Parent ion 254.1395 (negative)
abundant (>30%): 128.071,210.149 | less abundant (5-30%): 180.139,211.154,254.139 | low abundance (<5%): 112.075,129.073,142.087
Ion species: [M-H]-. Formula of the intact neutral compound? C13H21NO4. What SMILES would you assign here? O1CCCCC1CC(=O)N1CCCC1CC(=O)O. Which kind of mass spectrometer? Bruker timsTOF Pro 2. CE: 20/40/60 eV combined. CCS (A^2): 186.2.
